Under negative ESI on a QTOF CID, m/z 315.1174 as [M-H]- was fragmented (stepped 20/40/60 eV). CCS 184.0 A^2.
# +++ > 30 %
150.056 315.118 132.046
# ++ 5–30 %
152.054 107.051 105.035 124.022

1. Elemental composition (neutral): C17H20N2O2S
2. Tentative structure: N(CCc1nc2c(s1)CCCC2)C(=O)c1cc(C)ccc1O
